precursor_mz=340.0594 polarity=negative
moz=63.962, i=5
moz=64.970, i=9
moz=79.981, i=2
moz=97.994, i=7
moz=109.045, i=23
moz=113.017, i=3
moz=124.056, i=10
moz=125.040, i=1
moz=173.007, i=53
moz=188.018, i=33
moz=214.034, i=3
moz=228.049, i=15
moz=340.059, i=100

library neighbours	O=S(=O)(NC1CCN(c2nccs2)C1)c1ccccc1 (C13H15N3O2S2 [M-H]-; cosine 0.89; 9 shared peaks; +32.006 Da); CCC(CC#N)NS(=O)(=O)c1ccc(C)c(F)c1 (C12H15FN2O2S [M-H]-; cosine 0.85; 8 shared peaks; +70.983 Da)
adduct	[M-H]-
candidate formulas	C14H16FN3O2S2 (-0.4 ppm), C10H12F4N5O2P (+0.6 ppm), C17H15N3OS2 (+3.0 ppm); 50 CHNOPSFCl formulas within 5 ppm
formula	C14H16FN3O2S2
smiles	Cc1cc(S(=O)(=O)NC2CCN(c3nccs3)C2)ccc1F
instrument	Orbitrap ID-X
collision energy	NCE 20/45/60 merged
